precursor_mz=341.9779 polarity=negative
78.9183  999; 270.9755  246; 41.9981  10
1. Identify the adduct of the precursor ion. [M-H]-
2. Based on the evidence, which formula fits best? C16H10BrNO3
3. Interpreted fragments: 270.9755 C14H8BrO-; 78.9183 Br-
4. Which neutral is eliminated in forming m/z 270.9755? C2HNO2
5. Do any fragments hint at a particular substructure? 78.9183 = bromide
6. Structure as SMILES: c1cc(Br)ccc1-c1ccc(C2=C(O)C(=O)NC2=O)cc1
7. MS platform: Orbitrap ID-X
8. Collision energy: NCE 60%
